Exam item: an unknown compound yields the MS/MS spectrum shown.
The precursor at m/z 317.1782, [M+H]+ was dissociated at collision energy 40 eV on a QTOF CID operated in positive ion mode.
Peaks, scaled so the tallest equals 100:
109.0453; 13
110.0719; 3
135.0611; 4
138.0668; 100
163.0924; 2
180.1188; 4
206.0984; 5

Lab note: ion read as [M+H]+, so M = 317.1782 - 1.0073 = 316.1709 Da.
Against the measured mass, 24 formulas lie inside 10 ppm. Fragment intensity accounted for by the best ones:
C14H22F2N4O2 -0.5 ppm, 96%
C17H21FN4O +3.1 ppm, 100%
C14H25FN4OS -7.6 ppm, 96%
The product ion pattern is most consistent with C17H21FN4O (mass error +3.1 ppm, RDBE 9).
Fragment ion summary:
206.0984 C12H13FNO+, loss of C5H9N3
180.1188 C11H15FN+, loss of C6H7N3O
138.0668 C6H8N3O+, loss of C11H14FN
135.0611 C9H8F+, loss of C8H14N4O
109.0453 C7H6F+, loss of C10H16N4O; fluorobenzyl
Compound: Cc1cc(NC(=O)N2CCCC2Cc2ccc(F)cc2)n(C)n1; Formula: C17H21FN4O
